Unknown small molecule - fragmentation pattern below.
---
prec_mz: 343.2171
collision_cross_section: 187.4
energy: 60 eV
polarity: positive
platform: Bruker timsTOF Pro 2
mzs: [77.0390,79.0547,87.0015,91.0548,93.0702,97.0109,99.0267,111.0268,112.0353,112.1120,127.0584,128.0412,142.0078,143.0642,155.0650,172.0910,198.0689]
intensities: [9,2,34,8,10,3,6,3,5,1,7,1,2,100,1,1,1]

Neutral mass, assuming [M+H]+: 343.2171 - 1.0073 = 342.2098 Da.
There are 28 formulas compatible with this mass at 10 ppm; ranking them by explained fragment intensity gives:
C16H30N4O2S +2.6 ppm, 100%
C21H30N2S -9.2 ppm, 98%
C18H31ClN2O2 +7.1 ppm, 87%
C17H31N2O3P +7.6 ppm, 87%
C19H32FO2P -7.5 ppm, 85%
Fragments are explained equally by C16H30N4O2S and C21H30N2S; identified formula C16H30N4O2S (+2.6 ppm, RDBE 4).
Working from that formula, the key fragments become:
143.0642 C6H11N2S+, loss of C10H20N2O2
93.0702 C7H9+, loss of C9H22N4O2S
87.0015 C2H3N2S+, loss of C14H28N2O2
The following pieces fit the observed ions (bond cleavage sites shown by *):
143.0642 *c1nnc(C(C)(C)C)s1
87.0015 *c1nnc(*)s1
Record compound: 1-[(5-tert-butyl-1,3,4-thiadiazol-2-yl)methyl]-3-(3-hydroxy-2,2,4-trimethylpentyl)urea [C16H30N4O2S] CC(C)C(O)C(C)(C)CNC(=O)NCc1nnc(C(C)(C)C)s1
